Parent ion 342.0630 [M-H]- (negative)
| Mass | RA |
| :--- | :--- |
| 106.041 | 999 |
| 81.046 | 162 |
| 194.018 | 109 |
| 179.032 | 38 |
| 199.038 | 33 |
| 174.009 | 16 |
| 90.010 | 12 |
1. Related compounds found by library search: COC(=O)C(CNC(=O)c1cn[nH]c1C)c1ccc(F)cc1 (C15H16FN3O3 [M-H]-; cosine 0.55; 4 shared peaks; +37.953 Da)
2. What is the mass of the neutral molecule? 343.0699
3. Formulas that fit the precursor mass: C15H13ClF3N3O (+1.0 ppm), C10H13N7O5S (+1.1 ppm), C12H14ClF4N3O2 (-2.3 ppm), C12H17ClF3N3OS (-8.8 ppm), C13H15FN3O5P (-8.9 ppm); 91 CHNOPSFCl formulas within 10 ppm
4. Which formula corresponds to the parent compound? C15H13ClF3N3O
5. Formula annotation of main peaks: 194.018 C10H6ClFN-; 106.041 C5H4N3-; 81.046 C4H5N2-
6. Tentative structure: Cc1[nH]ncc1C(=O)NC1(c2cc(C(F)(F)F)ccc2Cl)CC1
7. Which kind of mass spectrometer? Bruker timsTOF Pro 2
8. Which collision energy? 40 eV
9. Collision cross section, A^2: 180.0
